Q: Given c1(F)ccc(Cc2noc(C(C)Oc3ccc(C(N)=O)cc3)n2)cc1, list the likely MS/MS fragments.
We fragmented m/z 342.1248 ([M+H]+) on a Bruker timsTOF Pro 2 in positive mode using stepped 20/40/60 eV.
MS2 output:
# Tall [> 30 %]
109.045 [C7H6F+]; 121.029 [C7H5O2+]; 342.126 [C18H17FN3O3+]
# Medium [5–30 %]
77.039 [C6H5+]; 83.029; 93.034 [C6H5O+]; 95.049 [C6H7O+]; 103.018 [C7H3O+]; 136.076 [C8H10NO+]; 138.055 [C7H8NO2+]; 151.067 [C8H8FN2+]; 164.071 [C9H10NO2+]; 177.083 [C10H10FN2+]; 206.085 [C11H11FN2O+]; 325.099 [C18H14FN2O3+]
# Short [≤ 5 %]
75.023 [C6H3+]; 91.054 [C7H7+]; 119.050 [C8H7O+]; 124.056; 150.059 [C8H7FN2+]
Collision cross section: 171.9
